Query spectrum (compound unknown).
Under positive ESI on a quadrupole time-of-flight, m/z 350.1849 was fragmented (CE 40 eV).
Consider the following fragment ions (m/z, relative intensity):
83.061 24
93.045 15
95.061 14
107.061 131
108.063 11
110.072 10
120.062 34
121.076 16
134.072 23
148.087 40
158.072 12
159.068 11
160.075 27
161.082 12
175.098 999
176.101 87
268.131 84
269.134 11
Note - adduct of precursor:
[M+H]+
Neutral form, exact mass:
349.1763
Fragment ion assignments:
268.131 C13H14N7+, 175.098 C9H11N4+
Which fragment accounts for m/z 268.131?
C13H14N7+
Which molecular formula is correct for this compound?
C17H19N9
Unsaturation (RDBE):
13
Resolved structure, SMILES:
Cn1ccnc1C(Nc1ncnc2c1ncn2C1CC1)c1nccn1C
Title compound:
N-[bis(1-methyl-1H-imidazol-2-yl)methyl]-9-cyclopropyl-9H-purin-6-amine
